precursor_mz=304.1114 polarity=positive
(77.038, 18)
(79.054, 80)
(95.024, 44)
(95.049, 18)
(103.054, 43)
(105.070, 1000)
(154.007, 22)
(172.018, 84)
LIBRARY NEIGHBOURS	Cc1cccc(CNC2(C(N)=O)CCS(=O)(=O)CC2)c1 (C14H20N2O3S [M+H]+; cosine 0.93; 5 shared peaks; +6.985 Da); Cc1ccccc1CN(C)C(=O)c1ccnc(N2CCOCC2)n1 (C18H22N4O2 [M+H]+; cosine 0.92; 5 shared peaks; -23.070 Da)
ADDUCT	[M+H]+
CANDIDATE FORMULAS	C15H17N3O2S (-0.1 ppm), C23H13N (-2.2 ppm), C11H20ClF2NO4 (-2.5 ppm), C10H20F3N3S2 (-3.1 ppm), C9H20Cl2FN5O (+4.1 ppm); 21 CHNOPSFCl formulas within 5 ppm
FORMULA	C15H17N3O2S
RDBE	9
GROUPS	ester; thioether; benzene ring; pyrimidine
SMILES	O(CC)C(=O)c1cnc(SCc2ccc(C)cc2)nc1N
INSTRUMENT	Orbitrap ID-X
COLLISION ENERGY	60% (normalized)
